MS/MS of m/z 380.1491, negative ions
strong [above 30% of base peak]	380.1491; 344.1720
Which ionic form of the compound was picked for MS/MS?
[M+Cl]-
Molecular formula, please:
C17H23N5O3
Annotate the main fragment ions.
344.1720 C17H22N5O3-
Parent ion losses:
ClH (hydrogen chloride) to 344.1720
Total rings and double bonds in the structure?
9
Write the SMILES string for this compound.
COc1cc(NC(=O)Nc2c(C)nc(N(C)C)nc2C)cc(OC)c1
MS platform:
Orbitrap ID-X
Which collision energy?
NCE 15
